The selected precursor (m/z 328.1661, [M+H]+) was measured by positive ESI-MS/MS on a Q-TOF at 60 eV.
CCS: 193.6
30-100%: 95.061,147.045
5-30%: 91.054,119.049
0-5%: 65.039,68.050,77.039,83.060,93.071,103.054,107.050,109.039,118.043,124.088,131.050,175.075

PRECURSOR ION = C18H22N3O3+
FRAGMENTS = 147.045 C9H7O2+; 119.049 C8H7O+; 103.054 C8H7+; 95.061 C5H7N2+; 91.054 C7H7+
DIAGNOSTIC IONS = 91.054 = benzyl/tropylium, 77.039 = phenyl
FORMULA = C18H21N3O3
GROUPS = amide, benzene ring, pyrazole
SMILES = CCOc1ccc2c(c1)C=C(C(=O)N(C)Cc1cnn(C)c1)CO2
